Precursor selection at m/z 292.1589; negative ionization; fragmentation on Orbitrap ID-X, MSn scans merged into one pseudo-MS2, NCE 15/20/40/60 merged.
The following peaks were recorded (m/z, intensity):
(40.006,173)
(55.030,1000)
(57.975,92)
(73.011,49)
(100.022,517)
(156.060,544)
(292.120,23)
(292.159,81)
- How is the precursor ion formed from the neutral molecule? [M-H]-
- Composition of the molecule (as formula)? C14H23N5S
- Report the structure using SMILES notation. CCCc1nsc(N(C)Cc2cc(C(C)(C)C)n[nH]2)n1
